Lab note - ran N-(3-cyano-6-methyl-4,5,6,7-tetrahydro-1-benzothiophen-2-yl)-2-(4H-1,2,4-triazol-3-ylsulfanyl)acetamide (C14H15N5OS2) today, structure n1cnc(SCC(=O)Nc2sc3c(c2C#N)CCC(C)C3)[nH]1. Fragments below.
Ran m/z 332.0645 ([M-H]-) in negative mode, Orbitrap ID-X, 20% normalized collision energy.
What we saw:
m/z 139.992 100 | 164.053 8 | 191.064 32 | 332.064 26
